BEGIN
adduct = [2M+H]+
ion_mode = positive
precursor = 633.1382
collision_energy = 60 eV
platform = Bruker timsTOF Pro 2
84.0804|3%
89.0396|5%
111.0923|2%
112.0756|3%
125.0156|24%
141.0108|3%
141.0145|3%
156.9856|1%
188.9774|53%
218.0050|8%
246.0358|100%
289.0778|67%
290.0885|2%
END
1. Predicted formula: C13H17ClN2O3S
2. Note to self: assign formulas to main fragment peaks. 188.9774 C7H6ClO2S+, 125.0156 C7H6Cl+, 89.0396 C7H5+, 84.0804 C5H10N+
3. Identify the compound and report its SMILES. Cc1cccc(Cl)c1S(=O)(=O)N1CCCNC(=O)C1C
4. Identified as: 4-(2-chloro-6-methylbenzenesulfonyl)-3-methyl-1,4-diazepan-2-one
